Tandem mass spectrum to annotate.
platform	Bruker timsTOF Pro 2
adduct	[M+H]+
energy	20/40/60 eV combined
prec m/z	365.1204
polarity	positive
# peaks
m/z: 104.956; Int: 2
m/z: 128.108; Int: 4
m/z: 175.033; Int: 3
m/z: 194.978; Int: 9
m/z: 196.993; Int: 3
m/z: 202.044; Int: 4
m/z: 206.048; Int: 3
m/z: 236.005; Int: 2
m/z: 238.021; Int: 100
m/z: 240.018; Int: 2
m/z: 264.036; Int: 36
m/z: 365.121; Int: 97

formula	C17H21ClN4OS
smiles	OC1CCCC1N1CCN(c2ccc(-c3ccc(Cl)s3)nn2)CC1
